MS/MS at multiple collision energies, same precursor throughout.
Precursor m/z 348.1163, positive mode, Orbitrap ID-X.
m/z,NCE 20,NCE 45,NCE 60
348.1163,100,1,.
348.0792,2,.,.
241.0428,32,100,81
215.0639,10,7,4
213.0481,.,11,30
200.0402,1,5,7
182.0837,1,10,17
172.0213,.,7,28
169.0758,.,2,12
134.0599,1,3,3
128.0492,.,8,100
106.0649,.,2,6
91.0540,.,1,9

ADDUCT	[M+H]+
FRAGMENTS	241.0428 C13H9N2OS+, 215.0639 C12H11N2S+, 213.0481 C12H9N2S+
FORMULA	C20H17N3OS
NAME	3-methyl-N-(2-methylphenyl)-1-phenyl-1H-thieno[2,3-c]pyrazole-5-carboxamide
SMILES	Cc1ccccc1NC(=O)c1cc2c(C)nn(-c3ccccc3)c2s1
